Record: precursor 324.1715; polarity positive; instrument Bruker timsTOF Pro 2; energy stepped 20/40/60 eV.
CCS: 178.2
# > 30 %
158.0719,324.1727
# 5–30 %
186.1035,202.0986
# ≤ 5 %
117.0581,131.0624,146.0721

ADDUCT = [M+H]+
FORMULA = C19H21N3O2
SMILES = Cc1cc(C)cc(OCC(O)Cn2nccc2-c2ccncc2)c1
